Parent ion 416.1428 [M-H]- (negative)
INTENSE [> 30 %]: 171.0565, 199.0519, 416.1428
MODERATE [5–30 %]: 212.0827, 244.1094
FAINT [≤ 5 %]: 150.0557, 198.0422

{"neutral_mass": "417.1500", "candidate_formulas": "C21H21F2N3O4 (+0.2 ppm), C19H24ClN7S (-0.4 ppm), C16H28ClN7S2 (-8.5 ppm), C26H21F2NO2 (-9.5 ppm); 153 CHNOPSFCl formulas within 10 ppm", "formula": "C21H21F2N3O4", "fragments": "244.1094 C13H14N3O2-, 212.0827 C12H10N3O-, 171.0565 C10H7N2O-", "smiles": "COc1cc(CN(C)C(=O)CCc2nc3ccccc3c(=O)[nH]2)ccc1OC(F)F", "instrument": "Bruker timsTOF Pro 2", "collision_energy": "stepped 20/40/60 eV", "ccs": "189.4"}
